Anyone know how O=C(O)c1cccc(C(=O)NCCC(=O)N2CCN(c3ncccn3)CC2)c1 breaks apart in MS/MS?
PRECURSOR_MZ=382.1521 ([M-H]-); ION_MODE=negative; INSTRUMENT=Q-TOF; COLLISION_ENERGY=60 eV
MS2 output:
strong (>30%): 93.0461 [C5H5N2-] 94.0419 [C4H4N3-] 120.0539
medium (5-30%): 96.0457 [C5H6NO-] 163.0981
weak (<5%): 121.0498
CCS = 188.8
